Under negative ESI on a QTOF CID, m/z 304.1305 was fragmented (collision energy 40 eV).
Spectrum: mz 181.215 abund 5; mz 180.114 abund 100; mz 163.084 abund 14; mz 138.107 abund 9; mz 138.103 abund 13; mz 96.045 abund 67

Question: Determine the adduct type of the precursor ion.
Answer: [M-H]-
Question: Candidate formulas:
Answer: C15H19N3O4 (+0.7 ppm), C12H20FN3O5 (-3.0 ppm), C15H19F4NO (-8.2 ppm); 26 CHNOPSFCl formulas within 10 ppm
Question: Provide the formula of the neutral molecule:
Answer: C15H19N3O4
Question: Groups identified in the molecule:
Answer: carboxylic acid, amide, furan, pyrazole
Question: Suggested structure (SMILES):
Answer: Cc1nn(C)c(C)c1CCC(=O)NCc1ccc(C(=O)O)o1
